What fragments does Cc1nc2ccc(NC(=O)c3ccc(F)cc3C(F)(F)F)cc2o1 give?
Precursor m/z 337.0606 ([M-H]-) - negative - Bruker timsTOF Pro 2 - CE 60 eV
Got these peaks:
dominant: m/z 102.999, 123.005 [C7HF2-], 143.012 [C7H2F3-], 163.018 [C7H3F4-]
intermediate: m/z 92.996, 229.040
minor: m/z 68.996 [CF3-], 93.014 [C6H2F-], 146.005, 249.048
